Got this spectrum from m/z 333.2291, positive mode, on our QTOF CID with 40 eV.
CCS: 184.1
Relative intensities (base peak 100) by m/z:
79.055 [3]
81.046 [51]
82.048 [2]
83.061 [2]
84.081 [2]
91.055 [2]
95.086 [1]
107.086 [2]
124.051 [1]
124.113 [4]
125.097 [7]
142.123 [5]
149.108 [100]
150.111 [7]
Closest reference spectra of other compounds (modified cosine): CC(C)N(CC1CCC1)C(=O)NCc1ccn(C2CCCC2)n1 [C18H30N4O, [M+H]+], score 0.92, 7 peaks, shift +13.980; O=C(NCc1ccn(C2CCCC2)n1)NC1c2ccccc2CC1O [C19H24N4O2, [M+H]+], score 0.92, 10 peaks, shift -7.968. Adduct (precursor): [M+H]+. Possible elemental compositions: C18H28N4O2 (+1.8 ppm), C17H32O6 (+5.8 ppm), C16H27F3N4 (+9.2 ppm), C18H33FO2S (+9.9 ppm); 16 CHNOPSFCl formulas within 10 ppm. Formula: C18H28N4O2. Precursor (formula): C18H29N4O2+. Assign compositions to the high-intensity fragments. 149.108 C9H13N2+; 125.097 C8H13O+; 81.046 C4H5N2+. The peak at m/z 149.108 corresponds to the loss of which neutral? C9H16N2O2. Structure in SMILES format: n1c(CNC(=O)NC2(C)CCOC2C2CC2)ccn1C1CCCC1.
